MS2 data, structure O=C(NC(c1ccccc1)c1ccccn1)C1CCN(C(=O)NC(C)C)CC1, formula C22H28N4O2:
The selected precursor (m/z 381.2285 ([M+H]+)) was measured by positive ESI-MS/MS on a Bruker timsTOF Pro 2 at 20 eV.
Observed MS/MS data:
112.0758	5	C6H10NO+
168.0813	61	C12H10N+
185.1080	5	C12H13N2+
211.0867	5	C13H11N2O+
296.1758	14	C18H22N3O+
322.1556	34	C19H20N3O2+
381.2294	100	C22H29N4O2+
